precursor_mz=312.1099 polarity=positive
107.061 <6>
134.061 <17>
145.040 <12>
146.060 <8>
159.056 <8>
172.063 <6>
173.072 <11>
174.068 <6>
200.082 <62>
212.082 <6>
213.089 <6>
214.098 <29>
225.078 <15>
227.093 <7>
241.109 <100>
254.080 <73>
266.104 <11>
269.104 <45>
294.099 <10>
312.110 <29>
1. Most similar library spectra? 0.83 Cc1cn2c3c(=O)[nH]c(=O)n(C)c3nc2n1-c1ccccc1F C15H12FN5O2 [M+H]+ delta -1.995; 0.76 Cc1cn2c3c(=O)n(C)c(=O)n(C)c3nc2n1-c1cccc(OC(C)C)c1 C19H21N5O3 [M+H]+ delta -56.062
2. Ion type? [M+H]+
3. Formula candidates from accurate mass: C8H19ClN7O2P (0.0 ppm), C9H19Cl2N7O (-0.6 ppm), C15H13N5O3 (+2.5 ppm), C11H19ClFN3O4 (-7.0 ppm), C13H23Cl2NO3 (-9.2 ppm); 40 CHNOPSFCl formulas within 10 ppm
4. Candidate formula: C15H13N5O3
5. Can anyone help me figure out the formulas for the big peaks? 294.099 C15H12N5O2+, 266.104 C14H12N5O+, 172.063 C8H6N5+
6. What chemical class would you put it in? Organoheterocyclic compounds / Azoles
7. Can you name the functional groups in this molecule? phenol; benzene ring; imidazole; pyrimidine
8. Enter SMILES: Cc1cn2c3c(=O)[nH]c(=O)n(C)c3nc2n1-c1cccc(O)c1
9. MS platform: Bruker timsTOF Pro 2
10. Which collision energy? 40 eV
11. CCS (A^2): 171.0
